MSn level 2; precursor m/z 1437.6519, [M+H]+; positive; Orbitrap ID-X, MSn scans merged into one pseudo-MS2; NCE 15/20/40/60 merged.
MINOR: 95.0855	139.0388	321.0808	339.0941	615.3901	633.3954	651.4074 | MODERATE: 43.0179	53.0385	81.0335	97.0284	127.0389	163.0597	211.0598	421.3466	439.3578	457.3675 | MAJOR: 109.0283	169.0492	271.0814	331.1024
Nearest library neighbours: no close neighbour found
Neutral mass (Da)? 1436.6460
Composition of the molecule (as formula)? C67H104O33
What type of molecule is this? Lipids and lipid-like molecules > Prenol lipids
Tentative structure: CC(=O)OCC1OC(OC2C(O)COC(OC3C(O)C(C)(C)CC4C5=CCC6C7(C)CCC(OC8OC(C(=O)O)C(O)C(O)C8OC8OC(CO)C(O)C(O)C8OC8OC(CO)C(O)C(O)C8O)C(C)(CO)C7CCC6(C)C5(C)CCC43C)C2O)C(OC(C)=O)C(OC(C)=O)C1OC(C)=O
Putative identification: soyasaponin Ab
Typical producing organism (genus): Glycine
